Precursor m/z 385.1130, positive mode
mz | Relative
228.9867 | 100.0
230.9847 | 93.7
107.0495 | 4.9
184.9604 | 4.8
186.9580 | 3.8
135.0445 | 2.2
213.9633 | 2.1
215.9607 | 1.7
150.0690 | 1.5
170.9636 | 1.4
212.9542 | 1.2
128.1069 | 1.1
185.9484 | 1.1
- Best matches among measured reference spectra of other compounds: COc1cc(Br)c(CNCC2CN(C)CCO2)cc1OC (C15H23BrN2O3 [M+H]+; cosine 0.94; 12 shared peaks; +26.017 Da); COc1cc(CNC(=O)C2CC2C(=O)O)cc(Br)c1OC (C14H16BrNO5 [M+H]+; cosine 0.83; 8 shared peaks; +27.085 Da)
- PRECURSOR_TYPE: [M+H]+
- Which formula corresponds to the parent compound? C17H25BrN2O3
- Molecular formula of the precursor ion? C17H26BrN2O3+
- Fragmentation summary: 228.9867 C9H10BrO2+, 184.9604 C7H6BrO+, 107.0495 C7H7O+
- Can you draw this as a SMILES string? COc1cc(Br)c(CNCC2CN(C3CC3)CCO2)cc1OC
- Which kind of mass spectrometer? Bruker timsTOF Pro 2
- Energy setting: 40 eV
- Collision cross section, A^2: 184.2
